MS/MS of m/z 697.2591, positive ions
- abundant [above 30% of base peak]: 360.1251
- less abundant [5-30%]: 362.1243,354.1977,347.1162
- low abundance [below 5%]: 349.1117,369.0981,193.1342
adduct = [2M+Na]+
formula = C17H23NO4S
fragments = 360.1251 C17H23NNaO4S+
instrument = Bruker timsTOF Pro 2
collision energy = 40 eV
ccs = 254.6
